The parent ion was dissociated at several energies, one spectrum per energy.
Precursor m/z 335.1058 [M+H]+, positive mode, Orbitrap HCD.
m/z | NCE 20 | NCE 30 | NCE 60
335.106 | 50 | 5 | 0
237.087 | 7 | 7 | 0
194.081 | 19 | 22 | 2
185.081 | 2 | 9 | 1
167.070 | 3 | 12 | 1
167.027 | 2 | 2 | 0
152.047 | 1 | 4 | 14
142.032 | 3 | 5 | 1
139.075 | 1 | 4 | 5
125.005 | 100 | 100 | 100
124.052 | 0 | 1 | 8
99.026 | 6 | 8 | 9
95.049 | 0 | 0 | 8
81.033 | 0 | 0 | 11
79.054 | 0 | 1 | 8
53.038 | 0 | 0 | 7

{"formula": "C16H18N2O4S", "smiles": "COc1cc(C=NNC(=O)c2sccc2C)cc(OC)c1OC"}
